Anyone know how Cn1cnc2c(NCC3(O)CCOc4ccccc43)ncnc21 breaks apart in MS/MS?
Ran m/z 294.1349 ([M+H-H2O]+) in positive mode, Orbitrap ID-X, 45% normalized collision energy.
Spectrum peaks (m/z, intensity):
major: 145.065 / 150.077. moderate: 117.070. minor: 115.054 / 162.077.
